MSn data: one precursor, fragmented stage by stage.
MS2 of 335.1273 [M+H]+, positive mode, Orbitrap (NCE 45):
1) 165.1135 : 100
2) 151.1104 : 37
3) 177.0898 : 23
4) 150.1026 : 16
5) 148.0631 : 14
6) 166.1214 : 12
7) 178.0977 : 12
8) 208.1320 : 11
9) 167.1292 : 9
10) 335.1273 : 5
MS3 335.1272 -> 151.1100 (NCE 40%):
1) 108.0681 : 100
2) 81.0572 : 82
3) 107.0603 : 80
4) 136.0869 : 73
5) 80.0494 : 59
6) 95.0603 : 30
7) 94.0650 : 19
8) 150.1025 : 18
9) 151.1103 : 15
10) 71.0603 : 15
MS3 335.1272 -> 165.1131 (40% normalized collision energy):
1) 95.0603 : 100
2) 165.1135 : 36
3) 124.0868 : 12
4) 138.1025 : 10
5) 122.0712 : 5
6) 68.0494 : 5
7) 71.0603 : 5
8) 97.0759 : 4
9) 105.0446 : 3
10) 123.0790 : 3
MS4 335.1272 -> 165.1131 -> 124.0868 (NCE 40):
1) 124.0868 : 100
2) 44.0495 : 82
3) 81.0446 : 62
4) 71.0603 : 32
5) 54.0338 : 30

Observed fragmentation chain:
C16H20ClN4O2+ -(C8H7ClNO2)-> C8H13N3+
C16H20ClN4O2+ -(C8H7ClO2)-> C8H13N4+ -(C2H3N)-> C6H10N3+
1. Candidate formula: C16H19ClN4O2
2. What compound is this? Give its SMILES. Cc1cc(CNC(=O)COc2ccc(Cl)cc2)nc(N(C)C)n1
